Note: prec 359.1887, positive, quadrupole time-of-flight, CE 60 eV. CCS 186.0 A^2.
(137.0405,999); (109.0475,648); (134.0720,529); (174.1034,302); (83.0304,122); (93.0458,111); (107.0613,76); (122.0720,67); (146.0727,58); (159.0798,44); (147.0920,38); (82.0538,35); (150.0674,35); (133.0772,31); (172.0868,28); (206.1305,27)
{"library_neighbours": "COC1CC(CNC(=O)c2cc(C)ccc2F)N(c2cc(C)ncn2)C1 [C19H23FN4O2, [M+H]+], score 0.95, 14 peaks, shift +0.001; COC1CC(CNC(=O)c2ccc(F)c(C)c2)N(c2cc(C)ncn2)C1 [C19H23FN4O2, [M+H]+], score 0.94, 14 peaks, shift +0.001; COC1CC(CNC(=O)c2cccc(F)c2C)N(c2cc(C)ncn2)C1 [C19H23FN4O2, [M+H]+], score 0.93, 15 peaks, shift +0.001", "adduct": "[M+H]+", "formula": "C19H23FN4O2", "groups": "amide; methoxy; benzene ring; pyrrolidine; pyrimidine; aryl fluoride", "smiles": "c1(C(=O)NCC2CC(OC)CN2c2cc(C)ncn2)cccc(C)c1F"}
